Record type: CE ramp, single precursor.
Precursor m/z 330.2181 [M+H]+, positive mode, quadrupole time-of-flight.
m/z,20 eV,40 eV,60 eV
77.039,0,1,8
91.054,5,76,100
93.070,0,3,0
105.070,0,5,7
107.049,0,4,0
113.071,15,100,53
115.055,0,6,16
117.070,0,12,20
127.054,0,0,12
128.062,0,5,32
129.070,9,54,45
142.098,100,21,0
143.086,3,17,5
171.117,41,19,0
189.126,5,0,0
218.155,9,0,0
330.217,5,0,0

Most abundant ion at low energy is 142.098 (C6H12N3O+); at high energy it is 91.054 (C7H7+).
Question: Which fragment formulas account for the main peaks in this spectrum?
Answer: 171.117 C13H15+, 143.086 C11H11+, 142.098 C6H12N3O+, 129.070 C10H9+, 128.062 C10H8+, 127.054 C10H7+, 117.070 C9H9+, 115.055 C9H7+
Question: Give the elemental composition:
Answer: C19H27N3O2
Question: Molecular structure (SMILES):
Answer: CC(C)c1nnc(CNC(c2ccccc2)C2(CO)CCCC2)o1
